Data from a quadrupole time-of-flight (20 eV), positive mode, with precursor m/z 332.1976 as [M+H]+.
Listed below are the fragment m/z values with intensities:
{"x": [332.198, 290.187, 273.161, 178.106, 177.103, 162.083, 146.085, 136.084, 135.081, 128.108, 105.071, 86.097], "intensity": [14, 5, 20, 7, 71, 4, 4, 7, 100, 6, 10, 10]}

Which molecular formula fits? C18H25N3O3. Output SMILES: C(C)(C)CC(NC(C)=O)c1nc(Cc2cc(C)ccc2OC)no1.
